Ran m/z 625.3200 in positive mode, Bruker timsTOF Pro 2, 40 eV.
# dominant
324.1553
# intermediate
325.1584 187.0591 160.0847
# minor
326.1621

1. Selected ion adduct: [2M+Na]+
2. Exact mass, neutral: 301.1651
3. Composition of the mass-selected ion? C28H38N14NaO2+
4. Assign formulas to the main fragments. 324.1553 C14H19N7NaO+, 187.0591 C7H8N4NaO+, 160.0847 C7H11N3Na+
5. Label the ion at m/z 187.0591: C7H8N4NaO+
6. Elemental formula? C14H19N7O
7. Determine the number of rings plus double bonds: 9
8. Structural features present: urea; pyrazole
9. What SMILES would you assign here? O=C(Nc1ccnn1C1CCC1)NC1CCCn2ncnc21
